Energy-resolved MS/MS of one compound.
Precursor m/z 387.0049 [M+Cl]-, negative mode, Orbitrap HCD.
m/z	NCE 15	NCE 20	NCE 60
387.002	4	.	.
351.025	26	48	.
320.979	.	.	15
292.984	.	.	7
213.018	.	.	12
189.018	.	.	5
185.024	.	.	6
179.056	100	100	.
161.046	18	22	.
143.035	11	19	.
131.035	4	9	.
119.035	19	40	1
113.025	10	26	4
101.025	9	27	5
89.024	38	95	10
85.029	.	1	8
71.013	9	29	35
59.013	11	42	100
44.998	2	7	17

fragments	320.979 C14H6ClO7-; 213.018 C12H5O4-; 113.025 C5H5O3-
formula	C16H13ClO7
smiles	COC1=C(Cl)C(C)(O)c2c(oc(=O)c3c(O)cc(OC)cc23)C1=O
name	(1R)-2-chloro-1,7-dihydroxy-3,9-dimethoxy-1-methylbenzo[c]chromene-4,6-dione
